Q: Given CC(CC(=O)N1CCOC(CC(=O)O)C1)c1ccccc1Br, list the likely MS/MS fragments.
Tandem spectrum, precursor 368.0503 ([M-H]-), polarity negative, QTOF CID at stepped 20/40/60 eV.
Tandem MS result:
DOMINANT [>30%] at m/z 368.048 [C16H19BrNO4-]	240.987	144.067 [C6H10NO3-]	78.919 [Br-].
MINOR [<5%] at m/z 100.078 [C5H10NO-].
CCS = 186.8
